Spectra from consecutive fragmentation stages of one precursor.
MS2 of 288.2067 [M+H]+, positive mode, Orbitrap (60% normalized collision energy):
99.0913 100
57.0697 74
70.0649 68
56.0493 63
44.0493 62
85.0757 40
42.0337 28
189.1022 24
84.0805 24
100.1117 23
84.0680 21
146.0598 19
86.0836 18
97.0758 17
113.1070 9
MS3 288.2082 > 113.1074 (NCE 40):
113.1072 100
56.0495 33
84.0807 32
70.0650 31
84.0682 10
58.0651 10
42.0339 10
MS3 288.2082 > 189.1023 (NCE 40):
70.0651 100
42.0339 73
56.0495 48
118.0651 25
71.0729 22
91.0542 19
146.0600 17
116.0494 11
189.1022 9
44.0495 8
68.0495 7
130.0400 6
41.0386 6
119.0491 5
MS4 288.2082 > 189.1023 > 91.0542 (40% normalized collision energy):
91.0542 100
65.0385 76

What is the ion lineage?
C17H26N3O+ -(C11H13NO)-> C6H13N2+
C17H26N3O+ -(C6H13N)-> C11H13N2O+ -(C4H6N2O)-> C7H7+
- What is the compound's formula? C17H25N3O
- Enter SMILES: CC(C)CN1CCN(CCOc2cccc(C#N)c2)CC1
